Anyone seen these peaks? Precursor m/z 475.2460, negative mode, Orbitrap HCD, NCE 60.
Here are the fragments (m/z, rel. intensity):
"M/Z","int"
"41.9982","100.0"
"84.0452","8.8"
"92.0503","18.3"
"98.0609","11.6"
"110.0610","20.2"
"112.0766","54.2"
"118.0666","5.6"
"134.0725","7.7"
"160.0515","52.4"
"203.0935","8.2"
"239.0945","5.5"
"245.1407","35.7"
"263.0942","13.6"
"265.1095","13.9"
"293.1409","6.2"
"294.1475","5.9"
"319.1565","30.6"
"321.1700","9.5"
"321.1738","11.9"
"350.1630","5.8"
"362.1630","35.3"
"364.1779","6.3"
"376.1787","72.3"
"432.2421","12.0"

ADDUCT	[M-H]-
CANDIDATE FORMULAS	C26H32N6O3 (-0.7 ppm), C20H33N10O2P (+1.5 ppm), C21H41ClF3N2O2P (-2.8 ppm), C24H45O3PS2 (-3.1 ppm), C16H33ClF4N10 (+3.9 ppm); 85 CHNOPSFCl formulas within 5 ppm
FORMULA	C26H32N6O3
FRAGMENTS	376.1787 C21H22N5O2-; 245.1407 C13H17N4O-; 160.0515 C8H6N3O-; 112.0766 C6H10NO-; 41.9982 CNO-
DIAGNOSTIC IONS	41.9982 = cyanate
SMILES	NC(=O)C1CCCN(c2ccc(C(=O)Nc3ccc(N4CCN(C(=O)C5CC5)CC4)nc3)cc2)C1
